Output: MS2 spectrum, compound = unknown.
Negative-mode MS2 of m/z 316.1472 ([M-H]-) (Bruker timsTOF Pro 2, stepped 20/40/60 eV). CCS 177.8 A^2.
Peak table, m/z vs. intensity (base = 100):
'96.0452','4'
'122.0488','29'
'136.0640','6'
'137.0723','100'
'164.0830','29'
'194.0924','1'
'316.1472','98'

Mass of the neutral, [M-H]- basis: 316.1472 + 1.0073 = 317.1545 Da
Got 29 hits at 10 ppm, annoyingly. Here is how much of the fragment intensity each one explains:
C10H20FN9S -0.5 ppm, 100%
C17H20FN3O2 +1.6 ppm, 100%
C12H18F3N7 -9.8 ppm, 100%
Although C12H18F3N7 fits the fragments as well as C17H20FN3O2 does, the formula is C17H20FN3O2 (+1.6 ppm, RDBE 9).
Interpretation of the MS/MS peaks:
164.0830 C8H10N3O-, loss of C9H9FO
137.0723 C7H9N2O-, loss of C10H10FNO
136.0640 C7H8N2O-, loss of C10H11FNO
122.0488 C6H6N2O-, loss of C11H13FNO
96.0452 C5H6NO-, loss of C12H13FN2O
Best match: 6-ethyl-2-{[2-(4-fluorophenyl)-4-hydroxypyrrolidin-1-yl]methyl}pyrimidin-4-ol (C17H20FN3O2), SMILES CCc1cc(O)nc(CN2CC(O)CC2c2ccc(F)cc2)n1
